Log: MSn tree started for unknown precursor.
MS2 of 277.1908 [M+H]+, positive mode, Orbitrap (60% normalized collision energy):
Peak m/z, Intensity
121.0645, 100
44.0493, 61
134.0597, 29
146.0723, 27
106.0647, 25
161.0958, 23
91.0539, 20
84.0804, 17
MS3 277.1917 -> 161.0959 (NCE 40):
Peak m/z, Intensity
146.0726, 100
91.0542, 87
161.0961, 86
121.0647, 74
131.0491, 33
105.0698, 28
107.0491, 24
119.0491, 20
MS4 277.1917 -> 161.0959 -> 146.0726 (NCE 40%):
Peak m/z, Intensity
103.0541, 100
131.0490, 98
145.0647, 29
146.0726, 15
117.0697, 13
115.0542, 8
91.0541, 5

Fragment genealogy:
C16H25N2O2+ -(C5H12N2O)-> C11H13O+ -(CH3)-> C10H10O+
Question: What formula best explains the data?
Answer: C16H24N2O2
Question: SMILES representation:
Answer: C(C)(=O)NCC1CCCN(C)C1c1ccc(OC)cc1
